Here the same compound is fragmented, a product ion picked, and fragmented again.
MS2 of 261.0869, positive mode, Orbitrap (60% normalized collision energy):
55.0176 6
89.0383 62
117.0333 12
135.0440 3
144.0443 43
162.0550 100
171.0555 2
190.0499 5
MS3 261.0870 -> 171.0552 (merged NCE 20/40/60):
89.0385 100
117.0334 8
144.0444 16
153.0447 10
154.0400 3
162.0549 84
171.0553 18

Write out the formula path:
C13H13N2O4+ -(C3H6O3)-> C10H7N2O+
Adduct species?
[M+H]+
Neutral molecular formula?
C13H12N2O4
What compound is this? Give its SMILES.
O=C(O)CCNC(=O)c1cc2ccccc2c(=O)[nH]1
